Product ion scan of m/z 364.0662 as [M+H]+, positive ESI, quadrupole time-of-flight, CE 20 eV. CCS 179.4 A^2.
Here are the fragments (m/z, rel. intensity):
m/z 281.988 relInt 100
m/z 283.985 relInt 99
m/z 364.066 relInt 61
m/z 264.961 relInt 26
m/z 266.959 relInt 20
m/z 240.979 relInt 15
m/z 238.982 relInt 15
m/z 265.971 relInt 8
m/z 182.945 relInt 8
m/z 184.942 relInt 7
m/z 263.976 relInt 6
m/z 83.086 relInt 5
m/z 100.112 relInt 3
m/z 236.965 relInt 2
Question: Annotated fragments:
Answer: 281.988 C10H9BrN3O2+; 264.961 C10H6BrN2O2+; 263.976 C10H7BrN3O+; 238.982 C9H8BrN2O+; 100.112 C6H14N+; 83.086 C6H11+
Question: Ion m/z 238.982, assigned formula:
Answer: C9H8BrN2O+
Question: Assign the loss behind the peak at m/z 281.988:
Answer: C6H10
Question: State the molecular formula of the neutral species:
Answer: C16H18BrN3O2
Question: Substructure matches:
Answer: amide, benzene ring, aryl bromide
Question: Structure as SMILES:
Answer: O=C(Cc1noc(-c2ccccc2Br)n1)NC1CCCCC1
